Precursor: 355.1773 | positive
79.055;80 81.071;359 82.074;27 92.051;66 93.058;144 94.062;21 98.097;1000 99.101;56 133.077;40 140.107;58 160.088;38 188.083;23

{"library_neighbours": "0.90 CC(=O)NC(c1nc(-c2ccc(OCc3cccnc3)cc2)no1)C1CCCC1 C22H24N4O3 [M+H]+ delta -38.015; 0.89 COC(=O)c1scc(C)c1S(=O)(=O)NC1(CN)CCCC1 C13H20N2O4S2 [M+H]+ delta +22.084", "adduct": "[M+H]+", "candidate_formulas": "C19H22N4O3 (+2.4 ppm), C11H26N6O5S (+4.2 ppm), C11H27ClN8OS (-4.8 ppm), C17H32Cl2O3 (-8.0 ppm); 52 CHNOPSFCl formulas within 10 ppm", "formula": "C19H22N4O3", "precursor_ion": "C19H23N4O3+", "fragments": "160.088 C9H10N3+, 140.107 C8H14NO+, 98.097 C6H12N+, 93.058 C6H7N+, 92.051 C6H6N+, 81.071 C6H9+, 79.055 C6H7+", "smiles": "N(C(C)=O)C(C(=O)Nc1ccc(Oc2cnccn2)cc1)C1CCCC1", "instrument": "Bruker timsTOF Pro 2", "collision_energy": "60 eV", "ccs": "275.9"}
